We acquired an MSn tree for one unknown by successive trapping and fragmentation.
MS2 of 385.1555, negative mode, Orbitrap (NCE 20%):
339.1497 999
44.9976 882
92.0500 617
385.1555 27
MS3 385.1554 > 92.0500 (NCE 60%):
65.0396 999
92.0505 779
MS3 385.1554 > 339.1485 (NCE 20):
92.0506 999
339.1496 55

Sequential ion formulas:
C16H25N4O5S- -(C10H19N3O5S)-> C6H6N-
C16H25N4O5S- -(CH2O2)-> C15H23N4O3S-
How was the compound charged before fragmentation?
[M+HCOO]-
Formula:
C15H24N4O3S
Best-matching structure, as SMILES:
c1ccccc1NC(=O)NCC1CCN(S(=O)(=O)N(C)C)CC1
